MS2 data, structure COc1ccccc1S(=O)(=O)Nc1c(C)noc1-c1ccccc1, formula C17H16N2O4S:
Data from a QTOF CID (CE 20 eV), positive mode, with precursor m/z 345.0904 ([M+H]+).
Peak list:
(171.0114, 1000) (C7H7O3S+); (174.0791, 993) (C10H10N2O+); (155.0164, 459) (C7H7O2S+); (345.0906, 224) (C17H17N2O4S+); (125.0056, 210) (C6H5OS+); (105.0334, 193) (C7H5O+); (146.0838, 178) (C9H10N2+); (79.0538, 144) (C6H7+); (145.0761, 136) (C9H9N2+); (123.0442, 127); (77.0379, 121) (C6H5+); (148.0760, 60); (173.0080, 55); (173.0713, 47) (C10H9N2O+); (119.0729, 36); (190.0734, 35); (157.0522, 35); (157.0122, 29); (146.0599, 27) (C9H8NO+); (97.0111, 27) (C5H5S+).
